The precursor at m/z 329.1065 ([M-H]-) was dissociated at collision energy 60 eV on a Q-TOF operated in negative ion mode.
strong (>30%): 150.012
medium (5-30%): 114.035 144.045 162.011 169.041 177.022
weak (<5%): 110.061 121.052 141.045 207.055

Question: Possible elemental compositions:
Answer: C18H19ClN2O2 (+0.8 ppm), C16H23FO2S2 (+4.3 ppm), C24H14N2 (-5.8 ppm); 64 CHNOPSFCl formulas within 10 ppm
Question: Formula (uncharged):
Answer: C18H19ClN2O2
Question: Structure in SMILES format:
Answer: C#CC(NC(=O)Cc1c[nH]c2cccc(Cl)c12)C1CCOCC1
